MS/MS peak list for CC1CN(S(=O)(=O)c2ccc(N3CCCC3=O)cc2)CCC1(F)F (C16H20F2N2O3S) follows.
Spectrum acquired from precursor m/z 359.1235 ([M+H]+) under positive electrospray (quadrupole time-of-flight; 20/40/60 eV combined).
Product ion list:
(104.050, 11) (C7H6N+)
(105.063, 7)
(115.055, 6) (C9H7+)
(117.060, 13)
(132.045, 11) (C8H6NO+)
(132.081, 6) (C9H10N+)
(134.078, 4) (C6H10F2N+)
(160.076, 91) (C10H10NO+)
(176.071, 32)
(188.082, 5)
(224.038, 100) (C10H10NO3S+)
(359.124, 8) (C16H21F2N2O3S+)
CCS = 181.3
